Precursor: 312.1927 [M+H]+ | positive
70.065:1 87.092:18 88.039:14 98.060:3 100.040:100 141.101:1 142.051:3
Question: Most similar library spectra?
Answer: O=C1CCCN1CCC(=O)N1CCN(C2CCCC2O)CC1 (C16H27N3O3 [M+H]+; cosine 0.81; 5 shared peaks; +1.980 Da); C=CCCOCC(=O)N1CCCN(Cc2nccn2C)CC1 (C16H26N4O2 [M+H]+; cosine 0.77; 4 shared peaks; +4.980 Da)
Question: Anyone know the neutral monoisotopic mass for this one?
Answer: 311.1845
Question: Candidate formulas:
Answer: C14H30ClNO4 (-2.9 ppm), C15H25N3O4 (+2.9 ppm), C20H25NO2 (-10.0 ppm); 20 CHNOPSFCl formulas within 10 ppm
Question: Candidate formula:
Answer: C15H25N3O4
Question: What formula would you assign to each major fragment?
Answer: 100.040 C4H6NO2+; 98.060 C5H8NO+; 88.039 C3H6NO2+; 87.092 C4H11N2+
Question: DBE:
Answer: 5
Question: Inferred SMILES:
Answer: CC(C)(C)C(=O)N1CCN(C(=O)CCN2CCOC2=O)CC1
Question: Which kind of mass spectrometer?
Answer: Bruker timsTOF Pro 2
Question: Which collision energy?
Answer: 60 eV
Question: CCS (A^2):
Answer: 168.9
